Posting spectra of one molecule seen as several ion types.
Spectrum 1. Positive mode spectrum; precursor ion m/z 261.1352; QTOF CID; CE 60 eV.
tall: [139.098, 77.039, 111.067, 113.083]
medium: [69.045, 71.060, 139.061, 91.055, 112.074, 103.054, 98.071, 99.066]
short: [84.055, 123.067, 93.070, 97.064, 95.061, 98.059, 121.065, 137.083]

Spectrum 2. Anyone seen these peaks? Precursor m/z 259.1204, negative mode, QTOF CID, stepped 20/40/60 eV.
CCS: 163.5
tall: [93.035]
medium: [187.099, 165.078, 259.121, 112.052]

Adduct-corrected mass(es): 260.1279 from 261.1352 as [M+H]+, 260.1277 from 259.1204 as [M-H]-.
- Molecular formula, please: C13H16N4O2
- Annotated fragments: from the [M-H]- precursor, 187.099 C10H11N4-, 165.078 C7H9N4O-, 93.035 C6H5O-
- Best-matching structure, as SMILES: Cc1nc(NC(=O)C(C)Oc2ccccc2)n(C)n1
